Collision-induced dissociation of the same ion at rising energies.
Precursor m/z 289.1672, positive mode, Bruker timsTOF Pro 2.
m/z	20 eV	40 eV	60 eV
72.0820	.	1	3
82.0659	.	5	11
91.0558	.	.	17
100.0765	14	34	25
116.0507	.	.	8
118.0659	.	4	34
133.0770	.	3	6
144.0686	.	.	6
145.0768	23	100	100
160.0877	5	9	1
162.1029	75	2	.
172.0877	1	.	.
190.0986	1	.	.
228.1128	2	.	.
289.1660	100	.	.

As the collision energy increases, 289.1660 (C15H21N4O2+) gives way to 145.0768 (C9H9N2+) as the dominant ion.
- Adduct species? [M+H]+
- Major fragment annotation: 162.1029 C9H12N3+, 145.0768 C9H9N2+, 100.0765 C5H10NO+, 82.0659 C5H8N+
- Best-fit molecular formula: C15H20N4O2
- SMILES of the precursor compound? Cc1ccc2[nH]c(CNC(=O)C3NCCOC3C)nc2c1
